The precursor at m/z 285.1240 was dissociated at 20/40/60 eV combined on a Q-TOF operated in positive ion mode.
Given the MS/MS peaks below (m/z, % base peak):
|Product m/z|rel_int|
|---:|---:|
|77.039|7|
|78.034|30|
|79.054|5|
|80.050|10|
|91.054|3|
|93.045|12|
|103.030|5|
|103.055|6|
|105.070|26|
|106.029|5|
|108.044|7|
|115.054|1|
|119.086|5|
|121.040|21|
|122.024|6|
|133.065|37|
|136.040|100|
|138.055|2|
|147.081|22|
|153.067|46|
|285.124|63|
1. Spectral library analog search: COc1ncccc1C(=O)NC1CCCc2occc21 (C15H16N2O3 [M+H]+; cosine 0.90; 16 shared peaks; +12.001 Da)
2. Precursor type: [M+H]+
3. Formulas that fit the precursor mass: C13H17FN2O4 (-1.8 ppm), C16H16N2O3 (+2.2 ppm), C15H21ClO3 (-4.2 ppm), C12H20F3O2P (+5.0 ppm), C7H21N6O2PS (-6.0 ppm); 32 CHNOPSFCl formulas within 10 ppm
4. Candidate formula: C16H16N2O3
5. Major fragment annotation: 153.067 C7H9N2O2+, 136.040 C7H6NO2+, 133.065 C9H9O+, 105.070 C8H9+, 78.034 C5H4N+
6. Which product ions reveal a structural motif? 77.039 = phenyl
7. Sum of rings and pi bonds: 10
8. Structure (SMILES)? COc1ncccc1C(=O)NC1CCOc2ccccc21
